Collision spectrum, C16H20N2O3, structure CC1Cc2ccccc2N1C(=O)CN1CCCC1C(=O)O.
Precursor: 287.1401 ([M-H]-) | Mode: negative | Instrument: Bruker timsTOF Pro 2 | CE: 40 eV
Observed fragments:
TALL (30-100%)	116.0502 / 126.0556 / 130.0660 / 132.0817
MEDIUM (5-30%)	110.0608
SHORT (0-5%)	98.0249
